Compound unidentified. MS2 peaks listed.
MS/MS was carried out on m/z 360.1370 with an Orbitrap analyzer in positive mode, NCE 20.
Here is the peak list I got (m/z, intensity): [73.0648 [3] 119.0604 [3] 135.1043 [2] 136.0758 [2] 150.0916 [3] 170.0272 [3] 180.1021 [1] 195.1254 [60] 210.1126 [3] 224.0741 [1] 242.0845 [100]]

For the [M+H]+ case the neutral comes to 360.1370 - 1.0073 = 359.1297 Da.
Tolerance 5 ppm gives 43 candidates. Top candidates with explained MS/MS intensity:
C16H23F2N3S2 -1.2 ppm, 59%
C18H21N3O3S -1.8 ppm, 100%
C9H23FN7O3PS -2.1 ppm, 98%
C16H15F2N7O -2.5 ppm, 65%
The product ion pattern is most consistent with C18H21N3O3S (mass error -1.8 ppm, RDBE 10).
Fragment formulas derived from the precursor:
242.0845 C11H16NO3S+, loss of C7H6N2
195.1254 C11H17NO2+, loss of C7H5N2OS
150.0916 C9H12NO+, loss of C9H10N2O2S
119.0604 C7H7N2+, loss of C11H15NO3S
73.0648 C4H9O+, loss of C14H13N3O2S
Class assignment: Organoheterocyclic compounds > Benzimidazoles > Sulfinylbenzimidazoles
Spectrum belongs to Rabeprazole (C18H21N3O3S); structure given as COCCCOc1ccnc(C[S+]([O-])c2nc3ccccc3[nH]2)c1C.
